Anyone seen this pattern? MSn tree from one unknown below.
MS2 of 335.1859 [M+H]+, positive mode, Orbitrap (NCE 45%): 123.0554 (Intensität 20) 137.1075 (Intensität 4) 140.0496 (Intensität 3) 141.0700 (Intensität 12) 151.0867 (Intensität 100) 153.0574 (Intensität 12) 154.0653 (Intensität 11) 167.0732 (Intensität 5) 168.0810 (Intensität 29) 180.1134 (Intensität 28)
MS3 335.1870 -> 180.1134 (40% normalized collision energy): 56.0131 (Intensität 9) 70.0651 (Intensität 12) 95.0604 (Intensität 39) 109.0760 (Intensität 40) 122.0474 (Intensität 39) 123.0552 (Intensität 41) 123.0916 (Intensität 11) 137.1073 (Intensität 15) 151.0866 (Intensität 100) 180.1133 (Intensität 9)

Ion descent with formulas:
C20H23N4O+ -(C11H9N)-> C9H14N3O+
Q: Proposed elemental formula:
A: C20H22N4O
Q: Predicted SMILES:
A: CCn1nc(C)c(C(=O)N2CC=C(c3ccc(C#N)cc3)CC2)c1C
